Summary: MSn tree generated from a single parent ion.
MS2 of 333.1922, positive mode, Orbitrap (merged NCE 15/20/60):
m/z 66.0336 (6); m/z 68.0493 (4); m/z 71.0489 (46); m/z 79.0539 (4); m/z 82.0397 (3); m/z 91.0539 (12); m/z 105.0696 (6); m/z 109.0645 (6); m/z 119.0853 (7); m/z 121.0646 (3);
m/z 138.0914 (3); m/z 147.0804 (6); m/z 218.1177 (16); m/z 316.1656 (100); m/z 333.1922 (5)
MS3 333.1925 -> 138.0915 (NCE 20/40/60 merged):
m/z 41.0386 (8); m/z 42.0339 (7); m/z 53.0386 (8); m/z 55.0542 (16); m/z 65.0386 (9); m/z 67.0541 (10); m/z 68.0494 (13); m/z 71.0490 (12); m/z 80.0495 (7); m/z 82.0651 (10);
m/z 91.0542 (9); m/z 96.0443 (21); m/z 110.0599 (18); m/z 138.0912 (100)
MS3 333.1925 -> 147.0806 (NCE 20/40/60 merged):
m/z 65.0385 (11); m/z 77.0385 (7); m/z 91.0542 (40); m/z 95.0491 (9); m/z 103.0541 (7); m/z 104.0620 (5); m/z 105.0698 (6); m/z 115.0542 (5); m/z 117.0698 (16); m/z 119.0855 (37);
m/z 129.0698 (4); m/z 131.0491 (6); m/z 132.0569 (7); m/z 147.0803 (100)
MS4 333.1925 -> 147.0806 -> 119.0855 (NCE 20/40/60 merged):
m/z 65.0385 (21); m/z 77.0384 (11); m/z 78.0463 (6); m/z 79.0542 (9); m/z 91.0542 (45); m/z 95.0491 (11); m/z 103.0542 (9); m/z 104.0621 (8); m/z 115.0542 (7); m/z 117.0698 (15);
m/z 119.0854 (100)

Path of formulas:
C17H25N4O3+ -(C7H14N4O2)-> C10H11O+ -(CO)-> C9H11+
Identify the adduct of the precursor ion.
[M+H]+
What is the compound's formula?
C17H24N4O3
Putative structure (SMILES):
Cc1ccccc1OCC(O)Cn1cc(C(N)C2CCCO2)nn1
